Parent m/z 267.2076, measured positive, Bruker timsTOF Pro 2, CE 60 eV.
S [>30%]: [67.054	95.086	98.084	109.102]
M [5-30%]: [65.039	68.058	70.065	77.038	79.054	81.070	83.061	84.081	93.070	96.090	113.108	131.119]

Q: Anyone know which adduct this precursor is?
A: [M+H]+
Q: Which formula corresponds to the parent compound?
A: C15H26N2O2
Q: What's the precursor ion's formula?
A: C15H27N2O2+
Q: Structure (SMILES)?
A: CN1CCN(C(=O)CC2CC3CCC2C3)C(CO)C1
